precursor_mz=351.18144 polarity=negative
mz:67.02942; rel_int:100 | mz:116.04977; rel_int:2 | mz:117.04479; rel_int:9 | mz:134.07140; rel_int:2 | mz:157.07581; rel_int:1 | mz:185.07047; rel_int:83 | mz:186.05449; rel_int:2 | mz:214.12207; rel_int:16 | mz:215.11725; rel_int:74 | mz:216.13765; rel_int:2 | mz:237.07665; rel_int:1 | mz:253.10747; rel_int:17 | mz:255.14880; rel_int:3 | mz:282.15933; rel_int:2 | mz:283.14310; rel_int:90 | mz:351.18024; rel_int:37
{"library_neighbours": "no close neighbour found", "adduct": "[M-H]-", "candidate_formulas": "C15H24F4N4O (+0.3 ppm), C17H30F2O3S (+1.0 ppm), C20H24N4O2 (-3.4 ppm), C11H26FN8O2P (-3.7 ppm), C12H25FN6O5 (+4.7 ppm); 22 CHNOPSFCl formulas within 5 ppm", "formula": "C20H24N4O2", "fragments": "283.14310 C17H19N2O2-, 255.14880 C16H19N2O-, 253.10747 C14H13N4O-, 185.07047 C11H9N2O-, 67.02942 C3H3N2-", "rdbe": "11", "groups": "amide; benzene ring; pyrazole", "smiles": "Cc1oc(-c2ccc(NC(=O)CC(C)(C)C)cc2)nc1Cn1cccn1", "name": "3,3-DIMETHYL-N-(4-{5-METHYL-4-[(1H-PYRAZOL-1-YL)METHYL]-1,3-OXAZOL-2-YL}PHENYL)BUTANAMIDE", "instrument": "Orbitrap ID-X", "collision_energy": "NCE 45"}
